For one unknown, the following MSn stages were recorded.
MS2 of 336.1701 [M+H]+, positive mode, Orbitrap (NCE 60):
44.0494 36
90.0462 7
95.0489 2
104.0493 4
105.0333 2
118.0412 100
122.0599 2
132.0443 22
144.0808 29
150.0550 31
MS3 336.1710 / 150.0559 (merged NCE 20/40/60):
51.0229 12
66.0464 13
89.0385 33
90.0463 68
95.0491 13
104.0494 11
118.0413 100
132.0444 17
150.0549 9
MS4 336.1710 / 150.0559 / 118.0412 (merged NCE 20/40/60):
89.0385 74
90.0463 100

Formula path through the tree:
C20H22N3O2+, minus C12H14N2 gives C8H8NO2+, minus H2NO gives C8H6O+
Q: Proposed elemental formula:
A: C20H21N3O2
Q: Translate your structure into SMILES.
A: c12ccccc1c1c(n2Cc2ccc(C(=O)NO)cc2)CCN(C)C1
Q: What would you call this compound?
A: Tubastatin A
